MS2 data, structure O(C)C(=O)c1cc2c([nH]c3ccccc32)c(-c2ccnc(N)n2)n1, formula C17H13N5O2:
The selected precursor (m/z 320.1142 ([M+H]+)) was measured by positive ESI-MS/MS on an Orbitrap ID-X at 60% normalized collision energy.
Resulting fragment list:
149.0819	7
191.0602	2
206.0712	9
218.0712	10
233.0821	11
243.0667	2	C15H7N4+
260.0928	100	C15H10N5+
278.1039	6	C15H12N5O+
320.1119	5
